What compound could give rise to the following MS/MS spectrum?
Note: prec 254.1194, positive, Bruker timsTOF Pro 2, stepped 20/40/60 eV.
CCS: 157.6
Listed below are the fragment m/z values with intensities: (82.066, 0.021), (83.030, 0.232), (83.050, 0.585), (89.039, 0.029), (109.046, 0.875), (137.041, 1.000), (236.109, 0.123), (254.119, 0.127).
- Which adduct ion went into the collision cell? [M+H]+
- What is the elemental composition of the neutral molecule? C13H16FNO3
- Deduced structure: C(NC(=O)c1cc(C)cc(F)c1)C1(O)CCOC1
